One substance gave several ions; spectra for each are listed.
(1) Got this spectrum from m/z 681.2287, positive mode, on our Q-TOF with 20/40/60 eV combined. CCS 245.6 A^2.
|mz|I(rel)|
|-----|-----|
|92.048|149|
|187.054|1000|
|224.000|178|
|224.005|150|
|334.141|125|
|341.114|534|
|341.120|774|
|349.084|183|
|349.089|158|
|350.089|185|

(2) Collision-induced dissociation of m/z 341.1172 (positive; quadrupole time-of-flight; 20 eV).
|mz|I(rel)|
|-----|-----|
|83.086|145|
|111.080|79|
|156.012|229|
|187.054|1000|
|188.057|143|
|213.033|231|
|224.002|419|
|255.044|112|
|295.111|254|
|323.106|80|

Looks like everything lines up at 340.1107 from 681.2287 as [2M+H]+; 340.1099 from 341.1172 as [M+H]+ neutral.
1. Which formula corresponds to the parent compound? C15H20N2O5S
2. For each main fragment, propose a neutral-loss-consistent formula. from the [M+H]+ precursor, 295.111 C14H19N2O3S+; 224.002 C9H6NO4S+; 213.033 C8H9N2O3S+; 156.012 C6H6NO2S+; 83.086 C6H11+
3. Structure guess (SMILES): CNS(=O)(=O)c1cccc(NC(=O)C(C(=O)O)C2CCCC2)c1
